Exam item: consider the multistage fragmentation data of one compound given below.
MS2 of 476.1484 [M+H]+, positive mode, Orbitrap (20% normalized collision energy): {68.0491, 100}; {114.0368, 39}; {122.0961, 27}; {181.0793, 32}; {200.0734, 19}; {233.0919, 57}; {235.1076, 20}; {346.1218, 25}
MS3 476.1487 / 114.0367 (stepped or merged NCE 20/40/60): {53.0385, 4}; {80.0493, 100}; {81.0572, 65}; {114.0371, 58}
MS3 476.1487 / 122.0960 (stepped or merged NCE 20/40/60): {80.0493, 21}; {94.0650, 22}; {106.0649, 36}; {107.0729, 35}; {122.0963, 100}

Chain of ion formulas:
C22H26N3O7S+, minus C17H18N2O7 gives C5H8NS+
C22H26N3O7S+, minus C14H14N2O7S gives C8H12N+
formula	C22H25N3O7S
name	Ertapenem
smiles	C1(C)C(SC2CNC(C(=O)Nc3cccc(C(=O)O)c3)C2)=C(C(=O)O)N2C(=O)C(C(C)O)C12
